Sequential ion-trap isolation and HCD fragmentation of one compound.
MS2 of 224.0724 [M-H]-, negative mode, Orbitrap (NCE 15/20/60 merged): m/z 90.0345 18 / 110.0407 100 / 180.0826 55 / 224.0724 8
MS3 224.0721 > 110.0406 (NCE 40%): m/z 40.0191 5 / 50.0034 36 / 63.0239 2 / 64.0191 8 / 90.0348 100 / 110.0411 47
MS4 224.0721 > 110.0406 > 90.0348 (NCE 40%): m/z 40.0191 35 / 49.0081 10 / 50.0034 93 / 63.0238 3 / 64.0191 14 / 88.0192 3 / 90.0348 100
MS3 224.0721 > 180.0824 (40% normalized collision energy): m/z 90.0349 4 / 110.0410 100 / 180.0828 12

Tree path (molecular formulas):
C11H11FNO3- -(C5H6O3)-> C6H5FN- -(FH)-> C6H4N-
C11H11FNO3- -(CO2)-> C10H11FNO-
Deduce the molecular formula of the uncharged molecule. C11H12FNO3
Assigned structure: CC(C)C(=O)Nc1cccc(F)c1C(=O)O
